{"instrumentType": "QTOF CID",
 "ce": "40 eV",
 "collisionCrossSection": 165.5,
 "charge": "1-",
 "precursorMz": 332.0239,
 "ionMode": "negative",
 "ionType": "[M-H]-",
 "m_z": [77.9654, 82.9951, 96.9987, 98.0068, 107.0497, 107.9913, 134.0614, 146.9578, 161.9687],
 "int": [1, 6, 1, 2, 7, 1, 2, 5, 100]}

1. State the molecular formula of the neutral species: C13H13F2NO3S2
2. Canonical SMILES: Cc1ccc(OC(F)F)c(CNS(=O)(=O)c2ccsc2)c1
